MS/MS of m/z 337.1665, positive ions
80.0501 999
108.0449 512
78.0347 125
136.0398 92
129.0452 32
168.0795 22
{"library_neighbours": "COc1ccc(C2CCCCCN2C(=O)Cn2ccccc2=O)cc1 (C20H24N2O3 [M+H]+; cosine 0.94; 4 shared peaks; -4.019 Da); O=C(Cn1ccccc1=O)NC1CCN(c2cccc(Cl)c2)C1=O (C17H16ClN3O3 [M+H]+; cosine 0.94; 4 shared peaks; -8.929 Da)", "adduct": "[M+H]+", "neutral_mass": "336.1586", "formula": "C19H20N4O2", "fragments": "108.0449 C6H6NO+; 80.0501 C5H6N+; 78.0347 C5H4N+", "rdbe": "12", "smiles": "N#Cc1ccccc1N1CCCC(NC(=O)Cn2ccccc2=O)C1", "instrument": "Bruker timsTOF Pro 2", "collision_energy": "60 eV", "ccs": "177.4"}
